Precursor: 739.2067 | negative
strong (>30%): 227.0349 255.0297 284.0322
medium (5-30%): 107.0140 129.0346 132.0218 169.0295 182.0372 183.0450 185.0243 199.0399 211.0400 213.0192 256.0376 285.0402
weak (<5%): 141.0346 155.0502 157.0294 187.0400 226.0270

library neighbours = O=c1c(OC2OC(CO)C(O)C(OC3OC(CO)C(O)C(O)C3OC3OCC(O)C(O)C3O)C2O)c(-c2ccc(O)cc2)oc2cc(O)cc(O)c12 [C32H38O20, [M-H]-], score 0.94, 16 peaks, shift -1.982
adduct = [M-H]-
formula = C33H40O19
fragments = 285.0402 C15H9O6-; 284.0322 C15H8O6-; 255.0297 C14H7O5-
np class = Shikimates and Phenylpropanoids; Flavonoids; Flavonols
smiles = CC1OC(OCC2OC(Oc3c(-c4ccc(O)cc4)oc4cc(O)cc(O)c4c3=O)C(OC3OC(C)C(O)C(O)C3O)C(O)C2O)C(O)C(O)C1O
name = Clitorin
reported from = Lysimachia nummularia, Lysimachia fortunei, Lysimachia christinae and others
instrument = Orbitrap ID-X, MSn scans merged into one pseudo-MS2
collision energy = merged NCE 20/40/45/60
